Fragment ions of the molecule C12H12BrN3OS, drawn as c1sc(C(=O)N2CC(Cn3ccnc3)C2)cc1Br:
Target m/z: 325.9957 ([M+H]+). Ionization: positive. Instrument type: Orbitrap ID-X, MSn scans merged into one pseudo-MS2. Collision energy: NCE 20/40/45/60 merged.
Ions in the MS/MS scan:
above 30% of base peak: 188.9003 [C5H2BrOS+], 81.9870 [C4H2S+], 325.9954 [C12H13BrN3OS+]
5-30%: 116.9333, 99.9976, 121.0758 [C7H9N2+], 109.0758 [C6H9N2+]
below 5%: 120.0806, 69.0444 [C3H5N2+], 139.0864
